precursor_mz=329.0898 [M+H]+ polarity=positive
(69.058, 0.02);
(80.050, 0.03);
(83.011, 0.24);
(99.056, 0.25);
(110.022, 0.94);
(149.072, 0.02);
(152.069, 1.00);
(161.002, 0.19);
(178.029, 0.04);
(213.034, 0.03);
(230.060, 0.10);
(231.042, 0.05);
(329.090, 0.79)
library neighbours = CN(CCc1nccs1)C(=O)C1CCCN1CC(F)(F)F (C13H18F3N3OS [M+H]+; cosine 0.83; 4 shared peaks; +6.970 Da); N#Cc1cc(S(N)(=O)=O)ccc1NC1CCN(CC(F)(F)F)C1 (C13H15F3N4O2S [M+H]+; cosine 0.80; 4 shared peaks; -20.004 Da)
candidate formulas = C14H17ClN2O5 (-0.2 ppm), C10H15F3N4O3S (+2.5 ppm), C15H13ClN6O (-4.3 ppm), C16H16F3O2P (-4.5 ppm); 84 CHNOPSFCl formulas within 10 ppm
formula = C10H15F3N4O3S
fragments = 231.042 C6H10F3N2O2S+; 230.060 C8H12N3O3S+; 161.002 C4H5N2O3S+; 152.069 C6H9F3N+; 110.022 C3H3F3N+; 99.056 C4H7N2O+; 83.011 C2H2F3+
smiles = Cc1onc(N)c1S(=O)(=O)NC1CC(NCC(F)(F)F)C1
name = 3-amino-5-methyl-N-{3-[(2,2,2-trifluoroethyl)amino]cyclobutyl}-1,2-oxazole-4-sulfonamide
instrument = Bruker timsTOF Pro 2
collision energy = 20/40/60 eV combined
ccs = 165.3
